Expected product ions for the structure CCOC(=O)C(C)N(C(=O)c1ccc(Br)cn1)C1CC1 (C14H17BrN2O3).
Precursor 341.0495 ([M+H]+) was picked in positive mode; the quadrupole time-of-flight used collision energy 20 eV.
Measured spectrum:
m/e: 155.945,183.940,267.013,341.050
Height: 19,76,100,62
ann: C5H3BrN+,C6H3BrNO+,C11H12BrN2O+,C14H18BrN2O3+
